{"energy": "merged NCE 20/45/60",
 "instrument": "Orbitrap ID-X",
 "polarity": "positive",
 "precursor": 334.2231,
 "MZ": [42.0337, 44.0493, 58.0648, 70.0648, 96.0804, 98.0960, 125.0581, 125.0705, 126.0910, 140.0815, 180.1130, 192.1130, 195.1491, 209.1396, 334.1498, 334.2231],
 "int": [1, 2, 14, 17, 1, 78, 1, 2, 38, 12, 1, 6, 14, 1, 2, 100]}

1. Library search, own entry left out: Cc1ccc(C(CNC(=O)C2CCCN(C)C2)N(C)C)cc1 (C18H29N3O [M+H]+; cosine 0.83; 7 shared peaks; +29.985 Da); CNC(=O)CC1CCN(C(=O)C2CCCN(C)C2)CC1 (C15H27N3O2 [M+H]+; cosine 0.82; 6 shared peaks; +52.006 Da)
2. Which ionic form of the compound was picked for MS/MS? [M+H]+
3. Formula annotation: C17H27N5O2
4. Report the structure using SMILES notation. CN1CCCC(C(=O)N2CCC(Oc3ccc(N(C)C)nn3)C2)C1
